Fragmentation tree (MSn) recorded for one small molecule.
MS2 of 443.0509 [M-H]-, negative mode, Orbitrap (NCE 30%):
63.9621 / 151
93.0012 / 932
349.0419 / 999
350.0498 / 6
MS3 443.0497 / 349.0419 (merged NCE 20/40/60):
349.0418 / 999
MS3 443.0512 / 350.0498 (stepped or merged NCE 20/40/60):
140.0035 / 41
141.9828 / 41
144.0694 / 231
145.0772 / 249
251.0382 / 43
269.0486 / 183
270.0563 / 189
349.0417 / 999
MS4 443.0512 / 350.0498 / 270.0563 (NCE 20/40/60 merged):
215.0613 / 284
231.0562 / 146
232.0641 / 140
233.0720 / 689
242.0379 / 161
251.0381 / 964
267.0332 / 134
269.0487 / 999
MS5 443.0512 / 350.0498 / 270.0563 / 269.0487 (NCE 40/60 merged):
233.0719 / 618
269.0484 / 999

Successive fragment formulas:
C18H20ClN2O5S2-, minus C2H6O2S gives C16H14ClN2O3S-
C18H20ClN2O5S2-, minus C2H5O2S gives C16H15ClN2O3S-
Formula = C18H21ClN2O5S2
Smiles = CCS(=O)(=O)N1CCCc2cc(NS(=O)(=O)c3cc(Cl)ccc3OC)ccc21
